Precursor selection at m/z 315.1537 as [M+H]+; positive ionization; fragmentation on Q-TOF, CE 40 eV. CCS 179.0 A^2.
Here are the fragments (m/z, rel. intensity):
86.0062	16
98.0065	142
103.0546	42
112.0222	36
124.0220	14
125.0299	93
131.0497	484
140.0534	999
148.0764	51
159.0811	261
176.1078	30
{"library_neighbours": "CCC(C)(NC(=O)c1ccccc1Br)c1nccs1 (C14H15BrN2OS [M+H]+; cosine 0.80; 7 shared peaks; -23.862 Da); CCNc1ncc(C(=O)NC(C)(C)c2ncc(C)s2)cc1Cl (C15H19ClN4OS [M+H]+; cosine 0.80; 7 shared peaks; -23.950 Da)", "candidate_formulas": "C14H25ClF2O3 (+1.3 ppm), C15H20F6 (-1.6 ppm), C10H24ClFN6S (+2.7 ppm), C18H22N2OS (+3.6 ppm), C15H20F2N2O3 (+7.1 ppm); 39 CHNOPSFCl formulas within 10 ppm", "formula": "C18H22N2OS", "smiles": "CCC(C)(NC(=O)c1ccc(C2CCC2)cc1)c1nccs1", "name": "4-cyclobutyl-N-[2-(1,3-thiazol-2-yl)butan-2-yl]benzamide"}
